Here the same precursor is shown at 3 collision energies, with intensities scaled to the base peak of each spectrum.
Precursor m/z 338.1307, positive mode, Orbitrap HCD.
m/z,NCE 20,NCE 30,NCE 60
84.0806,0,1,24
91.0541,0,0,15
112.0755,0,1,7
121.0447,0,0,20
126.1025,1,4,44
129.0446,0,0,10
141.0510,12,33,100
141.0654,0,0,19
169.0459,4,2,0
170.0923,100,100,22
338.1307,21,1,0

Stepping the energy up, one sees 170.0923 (C7H12N3O2+) lose its lead to 141.0510 (C8H7F2+).
Adduct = [M+H]+
Fragments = 170.0923 C7H12N3O2+; 141.0654 C6H9N2O2+; 141.0510 C8H7F2+; 126.1025 C6H12N3+; 121.0447 C8H6F+; 91.0541 C7H7+; 84.0806 C5H10N+
Formula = C16H17F2N3O3
Smiles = O=C(CCc1cccc(F)c1F)N1CCCC(c2n[nH]c(=O)o2)C1
